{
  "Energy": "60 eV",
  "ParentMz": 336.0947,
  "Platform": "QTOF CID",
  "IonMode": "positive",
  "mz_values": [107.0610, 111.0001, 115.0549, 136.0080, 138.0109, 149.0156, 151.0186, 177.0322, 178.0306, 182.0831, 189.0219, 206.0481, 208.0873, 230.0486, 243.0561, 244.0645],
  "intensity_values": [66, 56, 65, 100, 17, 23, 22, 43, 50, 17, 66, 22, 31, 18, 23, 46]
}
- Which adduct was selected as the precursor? [M+H]+
- what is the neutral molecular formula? C16H18ClN3OS
- Assign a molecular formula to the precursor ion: C16H19ClN3OS+
- Compound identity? 6-(2-chlorophenyl)-N-[(1-methanesulfinylcyclobutyl)methyl]pyridazin-3-amine
- In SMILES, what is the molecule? CS(=O)C1(CNc2ccc(-c3ccccc3Cl)nn2)CCC1
